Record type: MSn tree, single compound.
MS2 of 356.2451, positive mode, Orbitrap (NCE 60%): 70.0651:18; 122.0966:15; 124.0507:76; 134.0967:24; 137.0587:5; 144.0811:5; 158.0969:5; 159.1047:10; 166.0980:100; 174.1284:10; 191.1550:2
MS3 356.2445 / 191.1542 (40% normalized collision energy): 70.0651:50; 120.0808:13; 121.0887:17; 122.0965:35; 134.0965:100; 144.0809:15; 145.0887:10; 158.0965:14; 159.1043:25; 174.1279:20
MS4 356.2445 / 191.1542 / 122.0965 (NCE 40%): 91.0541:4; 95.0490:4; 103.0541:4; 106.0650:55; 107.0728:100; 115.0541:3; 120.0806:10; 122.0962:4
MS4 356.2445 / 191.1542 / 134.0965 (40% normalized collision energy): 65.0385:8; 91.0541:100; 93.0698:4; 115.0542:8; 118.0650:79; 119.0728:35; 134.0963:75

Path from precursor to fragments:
C20H30N5O+, minus C8H11N3O gives C12H19N2+, minus C4H7N gives C8H12N+
C20H30N5O+, minus C8H11N3O gives C12H19N2+, minus C3H7N gives C9H12N+
Which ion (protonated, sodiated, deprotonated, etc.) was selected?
[M+H]+
Based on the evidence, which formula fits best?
C20H29N5O
What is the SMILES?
CCCc1cc(NC(=O)N2Cc3ccccc3N(C)CC2CC)n(C)n1
